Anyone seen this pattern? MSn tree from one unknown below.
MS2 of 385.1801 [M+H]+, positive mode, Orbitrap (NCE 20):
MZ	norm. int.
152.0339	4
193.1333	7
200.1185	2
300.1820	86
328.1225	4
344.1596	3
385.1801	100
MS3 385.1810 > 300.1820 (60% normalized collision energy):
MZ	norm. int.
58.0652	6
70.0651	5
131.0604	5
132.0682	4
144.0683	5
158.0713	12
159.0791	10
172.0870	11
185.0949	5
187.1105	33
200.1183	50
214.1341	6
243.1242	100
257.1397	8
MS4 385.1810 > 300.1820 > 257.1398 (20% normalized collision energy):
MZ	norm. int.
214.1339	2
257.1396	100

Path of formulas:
C19H25N6OS+ -(C3H3NS)-> C16H22N5O+ -(C2H5N)-> C14H17N4O+
Proposed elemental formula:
C19H24N6OS
Name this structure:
6-methyl-8-[2-(pyrrolidin-1-yl)pyrimidin-4-yl]-2-(1,3-thiazole-2-carbonyl)-2,6-diazaspiro[3.4]octane
Proposed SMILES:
CN1CC(c2ccnc(N3CCCC3)n2)C2(C1)CN(C(=O)c1nccs1)C2
